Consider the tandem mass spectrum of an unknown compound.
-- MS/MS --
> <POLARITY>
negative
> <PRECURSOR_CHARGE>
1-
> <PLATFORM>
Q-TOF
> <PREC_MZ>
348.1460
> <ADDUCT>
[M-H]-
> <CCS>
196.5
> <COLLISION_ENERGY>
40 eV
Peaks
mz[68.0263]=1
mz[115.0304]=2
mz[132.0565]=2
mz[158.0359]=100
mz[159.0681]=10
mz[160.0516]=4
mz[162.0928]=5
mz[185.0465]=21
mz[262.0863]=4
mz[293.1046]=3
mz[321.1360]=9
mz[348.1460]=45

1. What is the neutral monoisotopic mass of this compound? 349.1539
2. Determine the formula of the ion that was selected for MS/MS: C19H18N5O2-
3. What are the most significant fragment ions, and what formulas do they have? 293.1046 C16H13N4O2-, 262.0863 C17H12NO2-, 185.0465 C9H5N4O-, 162.0928 C10H12NO-, 159.0681 C8H7N4-
4. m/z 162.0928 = C10H12NO-
5. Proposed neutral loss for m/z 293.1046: C3H5N
6. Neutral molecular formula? C19H19N5O2
7. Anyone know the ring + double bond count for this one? 13
8. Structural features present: amide, benzene ring
9. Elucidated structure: CCN(C)C(=O)c1cccc(C(=O)Nc2cccc(-n3cnnc3)c2)c1
